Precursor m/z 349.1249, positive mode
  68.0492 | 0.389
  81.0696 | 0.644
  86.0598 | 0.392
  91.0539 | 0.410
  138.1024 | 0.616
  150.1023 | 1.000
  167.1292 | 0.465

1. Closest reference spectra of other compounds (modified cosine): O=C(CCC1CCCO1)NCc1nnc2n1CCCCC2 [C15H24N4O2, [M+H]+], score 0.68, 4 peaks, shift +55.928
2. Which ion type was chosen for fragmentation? [M+Na]+
3. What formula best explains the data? C15H17F3N4O
4. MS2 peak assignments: 91.0539 C7H7+, 86.0598 C4H8NO+, 68.0492 C4H6N+
5. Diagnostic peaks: 91.0539 = benzyl/tropylium
6. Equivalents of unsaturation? 8
7. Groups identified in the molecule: amide, benzene ring, trifluoromethyl
8. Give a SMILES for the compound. CCC(=O)NCc1cn(C(C)c2ccc(C(F)(F)F)cc2)nn1
9. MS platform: Orbitrap ID-X
10. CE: NCE 60%
